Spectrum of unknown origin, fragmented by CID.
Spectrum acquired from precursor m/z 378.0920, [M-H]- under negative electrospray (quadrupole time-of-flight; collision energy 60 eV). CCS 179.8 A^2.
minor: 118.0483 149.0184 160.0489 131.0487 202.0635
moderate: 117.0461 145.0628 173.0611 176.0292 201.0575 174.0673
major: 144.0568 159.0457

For [M-H]- the neutral molecule weighs 378.0920 + 1.0073 = 379.0993.
Accurate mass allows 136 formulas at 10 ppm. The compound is C20H17N3O3S (+0.6 ppm, 14 rings plus double bonds).
Can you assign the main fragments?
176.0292 C8H6N3S-, loss of C12H10O3
173.0611 C11H9O2-, loss of C9H7N3OS
159.0457 C10H7O2-, loss of C10H9N3OS
144.0568 C8H6N3-, loss of C12H10O3S
Which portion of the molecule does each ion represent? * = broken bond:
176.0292 *Sc1nncn1-c1ccccc1
173.0611 *c1cc2oc(=O)cc(*)c2cc1CC
144.0568 *c1nncn1-c1ccccc1
We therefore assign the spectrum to CCc1cc2c(CSc3nncn3-c3ccccc3)cc(=O)oc2cc1O, a compound of formula C20H17N3O3S.
